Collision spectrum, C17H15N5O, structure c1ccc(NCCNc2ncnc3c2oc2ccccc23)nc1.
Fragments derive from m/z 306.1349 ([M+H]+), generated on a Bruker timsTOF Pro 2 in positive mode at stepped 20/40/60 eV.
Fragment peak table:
m/z & I(rel) & Ion \\
78.0341 & 0.17 & C5H4N+ \\
94.0654 & 0.04 &  \\
114.0340 & 0.04 &  \\
121.0764 & 1.00 & C7H9N2+ \\
169.0401 & 0.10 & C10H5N2O+ \\
186.0666 & 0.20 & C10H8N3O+ \\
212.0824 & 0.42 & C12H10N3O+ \\
306.1355 & 0.39 & C17H16N5O+ \\
Ion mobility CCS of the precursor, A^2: 169.7
